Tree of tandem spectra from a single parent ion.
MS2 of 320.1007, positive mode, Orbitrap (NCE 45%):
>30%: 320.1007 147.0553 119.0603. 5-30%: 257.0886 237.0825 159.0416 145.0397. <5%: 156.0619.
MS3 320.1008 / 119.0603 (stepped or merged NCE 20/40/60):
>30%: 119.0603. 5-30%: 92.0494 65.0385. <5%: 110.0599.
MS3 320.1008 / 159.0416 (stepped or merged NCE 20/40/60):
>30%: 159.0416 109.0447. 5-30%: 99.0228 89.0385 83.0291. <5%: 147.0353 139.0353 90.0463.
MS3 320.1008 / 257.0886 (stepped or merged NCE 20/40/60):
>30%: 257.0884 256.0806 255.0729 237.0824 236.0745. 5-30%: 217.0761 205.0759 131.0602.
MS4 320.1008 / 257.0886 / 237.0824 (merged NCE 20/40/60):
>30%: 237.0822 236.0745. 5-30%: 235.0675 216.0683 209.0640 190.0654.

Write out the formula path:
C16H13F3N3O+, minus C9H6F3NO gives C7H7N2+
C16H13F3N3O+, minus C8H7N3O gives C8H6F3+
adduct	[M+H]+
formula	C16H12F3N3O
smiles	O=C(NCc1cccc(C(F)(F)F)c1)c1c[nH]c2ncccc12
name	N-{[3-(TRIFLUOROMETHYL)PHENYL]METHYL}-1H-PYRROLO[2,3-B]PYRIDINE-3-CARBOXAMIDE
